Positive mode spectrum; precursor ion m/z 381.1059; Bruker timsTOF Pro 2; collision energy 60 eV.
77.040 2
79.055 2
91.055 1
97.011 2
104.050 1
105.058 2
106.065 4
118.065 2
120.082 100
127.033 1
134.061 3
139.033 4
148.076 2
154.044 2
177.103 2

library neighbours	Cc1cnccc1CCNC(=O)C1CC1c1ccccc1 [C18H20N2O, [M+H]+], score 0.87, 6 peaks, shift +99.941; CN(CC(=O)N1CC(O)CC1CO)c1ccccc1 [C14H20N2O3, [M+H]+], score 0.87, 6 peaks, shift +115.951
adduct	[M+H]+
candidate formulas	C16H20N4O3S2 (+2.5 ppm), C14H24Cl2F2O5 (+4.6 ppm), C11H20F4N4O2S2 (+5.9 ppm); 166 CHNOPSFCl formulas within 10 ppm
formula	C16H20N4O3S2
fragments	139.033 C6H7N2S+; 134.061 C8H8NO+; 120.082 C8H10N+; 106.065 C7H8N+
groups	amide; aniline nitrogen; sulfonamide; benzene ring; thiazole
smiles	CN(C)c1cccc(C(=O)N2CCc3nc(NS(C)(=O)=O)sc3C2)c1
